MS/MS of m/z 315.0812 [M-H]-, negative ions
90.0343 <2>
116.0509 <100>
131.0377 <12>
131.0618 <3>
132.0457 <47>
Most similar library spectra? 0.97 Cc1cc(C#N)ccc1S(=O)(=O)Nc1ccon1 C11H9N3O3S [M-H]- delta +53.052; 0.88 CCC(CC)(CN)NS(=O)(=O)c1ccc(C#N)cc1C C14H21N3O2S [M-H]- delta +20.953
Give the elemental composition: C16H16N2O3S
Assign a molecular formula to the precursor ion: C16H15N2O3S-
Functional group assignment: alcohol, nitrile, sulfonamide, benzene ring
What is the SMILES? N#Cc1ccc(S(=O)(=O)NC(CO)c2ccccc2)c(C)c1
Common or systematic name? 4-cyano-N-(2-hydroxy-1-phenylethyl)-2-methylbenzene-1-sulfonamide
MS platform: Bruker timsTOF Pro 2
Collision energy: 60 eV
Collision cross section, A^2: 166.4
